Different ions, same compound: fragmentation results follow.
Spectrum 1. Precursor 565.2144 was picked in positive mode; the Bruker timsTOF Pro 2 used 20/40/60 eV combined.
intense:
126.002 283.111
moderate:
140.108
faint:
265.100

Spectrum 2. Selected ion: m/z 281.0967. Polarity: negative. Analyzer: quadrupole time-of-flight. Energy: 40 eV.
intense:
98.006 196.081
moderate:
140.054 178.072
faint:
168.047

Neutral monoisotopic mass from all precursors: 282.1036 from 565.2144 as [2M+H]+; 282.1040 from 281.0967 as [M-H]-.
Formula: C13H18N2O3S
Fragments: from the [2M+H]+ precursor, 283.111 C13H19N2O3S+; 265.100 C13H17N2O2S+; 140.108 C8H14NO+; 126.002 C5H4NOS+
Smiles: Cc1nscc1C(=O)N1CCCCC1CCC(=O)O
